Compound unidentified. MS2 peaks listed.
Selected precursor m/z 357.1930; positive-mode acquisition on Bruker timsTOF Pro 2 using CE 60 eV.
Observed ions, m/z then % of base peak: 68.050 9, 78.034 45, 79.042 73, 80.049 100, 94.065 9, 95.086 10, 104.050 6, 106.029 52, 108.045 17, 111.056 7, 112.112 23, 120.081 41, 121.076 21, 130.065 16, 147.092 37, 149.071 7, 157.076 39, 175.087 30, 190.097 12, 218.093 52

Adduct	[M+H]+
Formula	C19H24N4O3
Groups	amide; imide; urea; pyridine; pyrrolidine
Smiles	O=C(c1ccncc1)N1CCC(N2C(=O)NC3(CCCCCC3)C2=O)C1
